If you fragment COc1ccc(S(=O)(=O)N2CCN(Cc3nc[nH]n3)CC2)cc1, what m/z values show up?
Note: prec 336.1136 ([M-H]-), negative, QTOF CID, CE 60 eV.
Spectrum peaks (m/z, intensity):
strong (>30%): 107.043 108.023 155.988 171.008
medium (5-30%): 81.034 92.027 184.006 186.023
